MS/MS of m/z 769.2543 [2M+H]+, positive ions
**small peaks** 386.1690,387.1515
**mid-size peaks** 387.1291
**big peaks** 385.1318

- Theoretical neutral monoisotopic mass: 384.1241
- Identify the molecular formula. C21H21ClN2O3
- Peak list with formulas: 385.1318 C21H22ClN2O3+
- Which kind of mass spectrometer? Bruker timsTOF Pro 2
- Energy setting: 20 eV
- CCS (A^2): 264.4
